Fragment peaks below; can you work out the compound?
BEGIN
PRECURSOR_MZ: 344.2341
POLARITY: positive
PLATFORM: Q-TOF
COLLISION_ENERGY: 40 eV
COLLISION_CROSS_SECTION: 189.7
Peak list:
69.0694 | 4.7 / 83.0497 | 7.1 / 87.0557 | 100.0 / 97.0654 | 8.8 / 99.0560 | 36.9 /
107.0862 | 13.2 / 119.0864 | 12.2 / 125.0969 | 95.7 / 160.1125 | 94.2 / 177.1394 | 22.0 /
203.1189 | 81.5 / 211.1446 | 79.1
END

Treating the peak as [M+H]+ leaves a neutral of 344.2341 - 1.0073 = 343.2268 Da.
Formula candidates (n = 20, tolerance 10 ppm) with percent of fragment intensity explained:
C20H29N3O2 +2.5 ppm, 100%
C10H27F2N9O2 +3.6 ppm, 69%
C13H26FN9O +7.0 ppm, 85%
Formula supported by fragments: C20H29N3O2, +2.5 ppm, RDBE 8.
Interpreting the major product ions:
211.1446 C11H19N2O2+, loss of C9H11N
203.1189 C12H15N2O+, loss of C8H15NO
177.1394 C11H17N2+, loss of C9H13NO2
160.1125 C11H14N+, loss of C9H16N2O2
125.0969 C8H13O+, loss of C12H17N3O
99.0560 C4H7N2O+, loss of C16H23NO
87.0557 C3H7N2O+, loss of C17H23NO
Substructure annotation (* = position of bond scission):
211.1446 *CCNC(=O)NC1C2CCOC2C1(C)C
203.1189 *C(=O)NCCN1CCc2ccccc2C1
177.1394 *NCCN1CCc2ccccc2C1
160.1125 *CCN1CCc2ccccc2C1
So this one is 3-{7,7-dimethyl-2-oxabicyclo[3.2.0]heptan-6-yl}-1-[2-(1,2,3,4-tetrahydroisoquinolin-2-yl)ethyl]urea, C20H29N3O2, with SMILES CC1(C)C(NC(=O)NCCN2CCc3ccccc3C2)C2CCOC21.
